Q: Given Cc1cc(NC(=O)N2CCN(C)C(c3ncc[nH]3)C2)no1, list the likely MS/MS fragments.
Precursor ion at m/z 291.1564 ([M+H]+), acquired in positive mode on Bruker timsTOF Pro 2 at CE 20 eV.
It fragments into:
m_z: [69.0451,97.0767,99.0923,125.0352,167.1298,181.1091,193.1092,223.1193,291.1561]
intensity: [10.3,8.5,100.0,11.3,98.8,4.8,12.2,66.0,22.2]
annotation: ["C3H5N2+","C5H9N2+","C5H11N2+","C5H5N2O2+","C8H15N4+","C8H13N4O+","C9H13N4O+","C10H15N4O2+","C13H19N6O2+"]
